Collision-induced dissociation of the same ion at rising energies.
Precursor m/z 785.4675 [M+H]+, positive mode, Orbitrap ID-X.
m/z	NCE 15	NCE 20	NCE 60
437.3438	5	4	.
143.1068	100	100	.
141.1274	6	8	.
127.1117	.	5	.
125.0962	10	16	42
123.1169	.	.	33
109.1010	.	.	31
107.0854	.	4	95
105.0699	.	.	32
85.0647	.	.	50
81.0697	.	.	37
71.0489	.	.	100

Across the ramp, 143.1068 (C8H15O2+) is the base peak at the low end and 71.0489 (C4H7O+) at the high end.
Identify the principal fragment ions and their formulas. 143.1068 C8H15O2+, 125.0962 C8H13O+, 123.1169 C9H15+, 109.1010 C8H13+, 107.0854 C8H11+, 105.0699 C8H9+, 85.0647 C5H9O+, 81.0697 C6H9+. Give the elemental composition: C41H68O14. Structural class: Steroids and steroid derivatives / Steroidal glycosides. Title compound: Astragaloside III. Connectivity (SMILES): CC(C)(O)C1CCC(C)(C2C(O)CC3(C)C4CC(O)C5C(C)(C)C(OC6OCC(O)C(O)C6OC6OC(CO)C(O)C(O)C6O)CCC56CC46CCC23C)O1.
